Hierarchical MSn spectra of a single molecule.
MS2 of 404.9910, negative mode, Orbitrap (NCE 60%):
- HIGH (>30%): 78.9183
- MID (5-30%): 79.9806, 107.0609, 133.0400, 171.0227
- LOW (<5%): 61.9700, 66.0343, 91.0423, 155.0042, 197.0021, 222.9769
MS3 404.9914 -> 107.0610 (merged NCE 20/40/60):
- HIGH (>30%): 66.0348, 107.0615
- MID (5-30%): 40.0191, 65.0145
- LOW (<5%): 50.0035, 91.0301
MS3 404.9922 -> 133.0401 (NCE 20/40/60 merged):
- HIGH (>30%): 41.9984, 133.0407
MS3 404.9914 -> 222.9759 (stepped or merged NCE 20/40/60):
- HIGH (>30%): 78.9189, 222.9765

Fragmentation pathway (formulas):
C17H14BrN2O3S- -(C7H6N2O2S)-> C10H8BrO-
Question: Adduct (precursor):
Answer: [M-H]-
Question: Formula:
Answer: C17H15BrN2O3S
Question: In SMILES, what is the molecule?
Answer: NS(=O)(=O)c1cccc(NC(=O)C2C3Cc4c(Br)cccc4C32)c1
